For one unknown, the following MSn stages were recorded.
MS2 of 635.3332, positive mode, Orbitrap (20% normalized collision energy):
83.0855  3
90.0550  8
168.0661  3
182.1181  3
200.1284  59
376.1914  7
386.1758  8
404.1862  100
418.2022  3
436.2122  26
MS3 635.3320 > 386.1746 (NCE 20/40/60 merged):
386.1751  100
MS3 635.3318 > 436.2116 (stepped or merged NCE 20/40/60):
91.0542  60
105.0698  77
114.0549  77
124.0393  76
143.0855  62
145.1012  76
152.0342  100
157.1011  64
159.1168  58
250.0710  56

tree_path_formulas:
C36H47N2O8+ -(C11H23NO5)-> C25H24NO3+
C36H47N2O8+ -(C10H17NO3)-> C26H30NO5+
- Precursor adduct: [M+H-H2O]+
- Give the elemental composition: C36H48N2O9
- Which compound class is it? Organic acids and derivatives / Carboxylic acids and derivatives
- Record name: Hydroxymycotrienin A
- Structure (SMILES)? COC1C=CC=CC=CCC(OC(=O)C(C)NC(=O)C2CCCCC2)C(C)C(O)C(C)=CCCC2=C(O)C(=O)C=C(NC(=O)C1)C2=O
